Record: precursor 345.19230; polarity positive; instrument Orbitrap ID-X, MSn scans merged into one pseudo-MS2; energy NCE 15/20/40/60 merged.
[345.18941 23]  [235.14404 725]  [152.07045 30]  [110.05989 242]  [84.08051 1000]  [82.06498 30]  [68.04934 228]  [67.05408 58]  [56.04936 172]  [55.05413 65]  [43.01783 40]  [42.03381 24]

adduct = [M+H]+
neutral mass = 344.1848
formula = C18H24N4O3
fragments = 235.14404 C13H19N2O2+, 110.05989 C6H8NO+, 84.08051 C5H10N+, 68.04934 C4H6N+, 56.04936 C3H6N+
smiles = C(CC(=O)N1CCCC(Oc2ccc(C)nn2)C1)c1c(C)noc1C
